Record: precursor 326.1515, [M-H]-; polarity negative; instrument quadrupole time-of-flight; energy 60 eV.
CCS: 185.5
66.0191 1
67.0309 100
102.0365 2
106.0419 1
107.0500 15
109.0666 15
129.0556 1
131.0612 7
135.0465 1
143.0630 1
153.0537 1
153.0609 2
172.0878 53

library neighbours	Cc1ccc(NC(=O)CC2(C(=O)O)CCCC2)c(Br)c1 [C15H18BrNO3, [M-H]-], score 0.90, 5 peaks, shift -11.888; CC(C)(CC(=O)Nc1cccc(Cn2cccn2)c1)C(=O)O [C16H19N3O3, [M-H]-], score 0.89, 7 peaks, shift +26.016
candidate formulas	C18H21N3O3 (+1.5 ppm), C15H28ClF2NS (-3.4 ppm), C13H30ClN3S2 (+5.5 ppm), C16H18FN7 (-6.1 ppm), C14H17N9O (+9.7 ppm); 36 CHNOPSFCl formulas within 10 ppm
formula	C18H21N3O3
fragments	172.0878 C10H10N3-; 109.0666 C7H9O-; 67.0309 C3H3N2-
rdbe	10
groups	carboxylic acid; amide; benzene ring; pyrazole
smiles	c1cnn(Cc2cccc(NC(=O)CC3(C(=O)O)CCCC3)c2)c1
